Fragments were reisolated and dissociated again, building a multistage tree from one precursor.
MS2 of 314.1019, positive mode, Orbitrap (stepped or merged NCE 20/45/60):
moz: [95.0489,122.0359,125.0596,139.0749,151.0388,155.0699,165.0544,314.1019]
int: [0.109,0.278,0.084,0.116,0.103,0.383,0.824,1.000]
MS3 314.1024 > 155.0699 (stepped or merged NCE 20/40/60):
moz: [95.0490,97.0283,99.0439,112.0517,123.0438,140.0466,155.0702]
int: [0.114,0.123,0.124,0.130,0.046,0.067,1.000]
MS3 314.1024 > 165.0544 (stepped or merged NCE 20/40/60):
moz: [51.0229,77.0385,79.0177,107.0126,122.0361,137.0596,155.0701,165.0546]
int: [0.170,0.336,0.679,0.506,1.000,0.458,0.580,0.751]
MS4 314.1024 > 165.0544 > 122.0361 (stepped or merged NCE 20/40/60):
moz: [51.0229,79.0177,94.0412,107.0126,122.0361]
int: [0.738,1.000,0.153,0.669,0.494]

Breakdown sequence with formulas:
C17H16NO5+ -(C8H7NO2)-> C9H9O3+ -(C2H3O)-> C7H6O2+
What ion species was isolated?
[M+H]+
Identify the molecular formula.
C17H15NO5
What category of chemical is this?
Isocoumarans
Molecular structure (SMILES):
COc1cc(OC)cc(C(=O)Nc2ccc3c(c2)COC3=O)c1
